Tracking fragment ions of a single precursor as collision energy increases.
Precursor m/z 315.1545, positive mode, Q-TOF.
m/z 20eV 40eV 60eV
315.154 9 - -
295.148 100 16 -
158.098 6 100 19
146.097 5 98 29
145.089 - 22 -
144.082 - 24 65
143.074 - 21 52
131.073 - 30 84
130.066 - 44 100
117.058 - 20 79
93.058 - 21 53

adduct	[M+H]+
fragments	295.148 C15H23N2O2S+; 145.089 C10H11N+; 131.073 C9H9N+
formula	C15H23FN2O2S
smiles	CC(C)CS(=O)(=O)N1CCC(F)(Cc2ccccn2)CC1
